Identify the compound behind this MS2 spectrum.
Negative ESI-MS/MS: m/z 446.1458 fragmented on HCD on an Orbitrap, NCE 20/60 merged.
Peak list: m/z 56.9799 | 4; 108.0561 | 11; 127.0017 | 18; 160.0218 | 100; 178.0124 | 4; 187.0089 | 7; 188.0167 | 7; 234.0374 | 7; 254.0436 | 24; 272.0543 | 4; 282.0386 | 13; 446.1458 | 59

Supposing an [M-H]- ion, M works out to 446.1458 + 1.0073 = 447.1531 Da.
108 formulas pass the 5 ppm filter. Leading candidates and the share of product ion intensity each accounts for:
C18H21F4N5O4 +0.2 ppm, 98%
C17H22N9O4P -0.4 ppm, 98%
C24H22FN5OS +0.4 ppm, 100%
C24H22FN5OS accounts for the largest share of fragment intensity and is selected (+0.4 ppm, RDBE 16).
Peak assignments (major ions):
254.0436 C15H9FNS-, loss of C9H12N4O
188.0167 C10H6NOS-, loss of C14H15FN4
160.0218 C9H6NS-, loss of C15H15FN4O
127.0017 C6H4FS-, loss of C18H17N5O
108.0561 C5H6N3-, loss of C19H15FN2OS
The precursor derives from 2-{2-[(3-FLUOROPHENYL)SULFANYL]-1H-INDOL-3-YL}-1-[4-(PYRIMIDIN-2-YL)PIPERAZIN-1-YL]ETHAN-1-ONE (C24H22FN5OS), SMILES O=C(Cc1c(Sc2cccc(F)c2)[nH]c2ccccc12)N1CCN(c2ncccn2)CC1.
